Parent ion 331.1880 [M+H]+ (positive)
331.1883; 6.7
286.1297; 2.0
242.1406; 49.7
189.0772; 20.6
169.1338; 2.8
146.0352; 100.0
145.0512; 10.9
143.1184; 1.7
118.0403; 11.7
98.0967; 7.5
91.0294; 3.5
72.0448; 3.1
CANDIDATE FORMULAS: C16H22N6O2 (+0.9 ppm), C8H27ClN10S (-6.7 ppm), C20H26O4 (-7.2 ppm); 34 CHNOPSFCl formulas within 10 ppm
FORMULA: C16H22N6O2
FRAGMENTS: 242.1406 C13H16N5+; 189.0772 C9H9N4O+; 146.0352 C7H4N3O+; 145.0512 C7H5N4+; 118.0403 C6H4N3+; 98.0967 C6H12N+; 72.0448 C3H6NO+
GROUPS: amide; urea; piperazine; pyrazole; pyrimidine
NAME: N,N,3,3-tetramethyl-4-{pyrazolo[1,5-a]pyrimidine-3-carbonyl}piperazine-1-carboxamide
SMILES: CC1(C)CN(C(=O)N(C)C)CCN1C(=O)c1cnn2cccnc12
INSTRUMENT: Bruker timsTOF Pro 2
COLLISION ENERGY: stepped 20/40/60 eV
CCS: 174.4
